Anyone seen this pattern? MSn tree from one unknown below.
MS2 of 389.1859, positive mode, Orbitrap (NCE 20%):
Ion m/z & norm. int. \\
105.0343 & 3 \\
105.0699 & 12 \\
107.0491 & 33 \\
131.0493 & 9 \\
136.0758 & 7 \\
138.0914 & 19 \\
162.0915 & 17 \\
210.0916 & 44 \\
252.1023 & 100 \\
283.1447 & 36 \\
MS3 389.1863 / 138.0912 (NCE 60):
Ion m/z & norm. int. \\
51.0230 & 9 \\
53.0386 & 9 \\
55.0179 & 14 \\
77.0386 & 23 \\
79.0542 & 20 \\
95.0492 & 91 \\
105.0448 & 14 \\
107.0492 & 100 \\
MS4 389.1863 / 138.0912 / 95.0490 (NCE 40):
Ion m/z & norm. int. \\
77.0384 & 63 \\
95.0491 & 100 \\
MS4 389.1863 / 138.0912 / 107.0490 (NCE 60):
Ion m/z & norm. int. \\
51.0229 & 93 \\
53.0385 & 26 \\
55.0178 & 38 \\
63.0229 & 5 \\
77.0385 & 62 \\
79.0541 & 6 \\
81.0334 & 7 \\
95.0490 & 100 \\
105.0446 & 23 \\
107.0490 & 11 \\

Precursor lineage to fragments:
C24H25N2O3+, minus C16H13NO2 gives C8H12NO+, minus C2H5N gives C6H7O+
C24H25N2O3+, minus C16H13NO2 gives C8H12NO+, minus CH5N gives C7H7O+
1. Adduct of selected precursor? [M+H]+
2. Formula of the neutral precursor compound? C24H24N2O3
3. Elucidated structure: CN(Cc1ccc(O)cc1)C(=O)CC(NC(=O)c1ccccc1)c1ccccc1
